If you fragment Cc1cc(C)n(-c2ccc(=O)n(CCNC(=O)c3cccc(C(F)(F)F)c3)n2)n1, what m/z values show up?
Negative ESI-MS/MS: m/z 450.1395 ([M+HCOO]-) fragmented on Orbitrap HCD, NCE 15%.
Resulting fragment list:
44.9977	20
189.0773	44	C9H9N4O-
404.1332	100	C19H17F3N5O2-
